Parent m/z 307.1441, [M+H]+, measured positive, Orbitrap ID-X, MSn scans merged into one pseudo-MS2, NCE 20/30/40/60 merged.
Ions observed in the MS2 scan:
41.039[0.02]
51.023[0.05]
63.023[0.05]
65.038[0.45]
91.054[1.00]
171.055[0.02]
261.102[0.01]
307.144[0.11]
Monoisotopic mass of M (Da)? 306.1368. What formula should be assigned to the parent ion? C19H19N2O2+. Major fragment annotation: 91.054 C7H7+. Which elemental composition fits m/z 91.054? C7H7+. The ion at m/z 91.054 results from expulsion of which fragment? C12H12N2O2. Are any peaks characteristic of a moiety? 91.054 = benzyl/tropylium. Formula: C19H18N2O2. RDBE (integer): 12. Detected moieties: ester; benzene ring; pyrazole. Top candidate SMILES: CCOC(=O)c1cn(Cc2ccccc2)nc1-c1ccccc1. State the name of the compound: ethyl 1-benzyl-3-phenyl-1H-pyrazole-4-carboxylate.
